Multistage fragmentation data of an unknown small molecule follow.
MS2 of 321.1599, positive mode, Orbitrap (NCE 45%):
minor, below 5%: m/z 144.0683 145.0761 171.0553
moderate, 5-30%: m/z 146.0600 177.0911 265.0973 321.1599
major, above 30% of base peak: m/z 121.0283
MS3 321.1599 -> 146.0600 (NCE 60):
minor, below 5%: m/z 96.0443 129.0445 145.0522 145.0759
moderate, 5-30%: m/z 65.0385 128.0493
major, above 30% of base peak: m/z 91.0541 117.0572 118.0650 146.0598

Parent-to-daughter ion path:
C20H21N2O2+ -(C11H13NO)-> C9H8NO+
Question: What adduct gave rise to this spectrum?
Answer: [M+H]+
Question: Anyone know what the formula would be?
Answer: C20H20N2O2
Question: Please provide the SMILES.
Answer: CC(C)COc1ccc(C(=O)Nc2cccc3ncccc23)cc1
